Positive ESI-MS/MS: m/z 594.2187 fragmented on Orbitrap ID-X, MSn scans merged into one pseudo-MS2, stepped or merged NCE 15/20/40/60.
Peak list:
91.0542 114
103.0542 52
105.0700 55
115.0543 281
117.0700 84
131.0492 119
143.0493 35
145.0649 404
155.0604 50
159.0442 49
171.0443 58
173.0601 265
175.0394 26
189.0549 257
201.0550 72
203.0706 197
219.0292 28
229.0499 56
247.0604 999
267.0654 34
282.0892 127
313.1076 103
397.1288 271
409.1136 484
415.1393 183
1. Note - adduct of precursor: [M+NH4]+
2. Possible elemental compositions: C21H37F5O8S2 (-0.2 ppm), C28H32O13 (+1.0 ppm), C17H35ClF2N4O13 (-1.5 ppm), C24H32Cl2F6N4O (-1.5 ppm), C25H38ClN2O7PS (+4.0 ppm); 363 CHNOPSFCl formulas within 5 ppm
3. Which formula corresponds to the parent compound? C28H32O13
4. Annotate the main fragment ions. 409.1136 C19H21O10+, 397.1288 C22H21O7+, 247.0604 C13H11O5+, 145.0649 C10H9O+, 115.0543 C9H7+
5. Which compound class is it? Lignan glycosides
6. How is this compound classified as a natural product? Shikimates and Phenylpropanoids / Lignans
7. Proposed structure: COc1cc(C2c3cc4c(c(OC5OC(CO)C(O)C(O)C5O)c3CC3COC(=O)C32)OCO4)cc(OC)c1OC
8. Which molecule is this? (-)-beta-Peltatin-5-o-beta-D-glucopyranoside
9. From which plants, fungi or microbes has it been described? Podophyllum peltatum
